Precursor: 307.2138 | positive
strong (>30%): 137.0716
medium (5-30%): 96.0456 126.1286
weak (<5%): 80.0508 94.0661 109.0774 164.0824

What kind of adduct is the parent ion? [M+H]+. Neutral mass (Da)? 306.2056. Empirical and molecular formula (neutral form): C16H26N4O2. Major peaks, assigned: 164.0824 C8H10N3O+; 137.0716 C7H9N2O+; 126.1286 C8H16N+; 96.0456 C5H6NO+. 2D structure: Cc1nc(C)c(CC(=O)NC(C)CN2CCCCC2)c(=O)[nH]1. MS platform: Bruker timsTOF Pro 2. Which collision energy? 60 eV. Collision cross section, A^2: 173.6.
